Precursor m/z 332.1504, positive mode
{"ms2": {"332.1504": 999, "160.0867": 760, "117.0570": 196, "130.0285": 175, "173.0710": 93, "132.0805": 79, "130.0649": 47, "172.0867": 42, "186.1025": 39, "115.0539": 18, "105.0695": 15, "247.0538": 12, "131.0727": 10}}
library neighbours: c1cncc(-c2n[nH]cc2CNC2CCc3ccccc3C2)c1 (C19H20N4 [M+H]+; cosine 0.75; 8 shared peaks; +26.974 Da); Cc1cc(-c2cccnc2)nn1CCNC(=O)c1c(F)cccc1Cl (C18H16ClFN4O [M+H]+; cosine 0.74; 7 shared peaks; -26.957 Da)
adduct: [M+H]+
neutral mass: 331.1433
formula: C19H17N5O
smiles: Cc1cc(-c2ccncc2)nn1CCNC(=O)c1cccc(C#N)c1
instrument: Orbitrap ID-X
collision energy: NCE 20/45/60 merged
